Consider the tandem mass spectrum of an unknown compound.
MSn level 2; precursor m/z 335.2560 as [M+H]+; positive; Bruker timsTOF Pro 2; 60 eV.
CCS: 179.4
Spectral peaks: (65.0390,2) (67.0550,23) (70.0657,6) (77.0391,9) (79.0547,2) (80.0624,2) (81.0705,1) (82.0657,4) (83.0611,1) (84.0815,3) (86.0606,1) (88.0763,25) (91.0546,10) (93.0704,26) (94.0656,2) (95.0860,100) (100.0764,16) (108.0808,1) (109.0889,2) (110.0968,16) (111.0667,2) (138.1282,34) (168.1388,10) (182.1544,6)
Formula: C17H30N6O
Smiles: CC(NCC1(N2CCOCC2)CCCCC1)c1nnnn1C1CC1
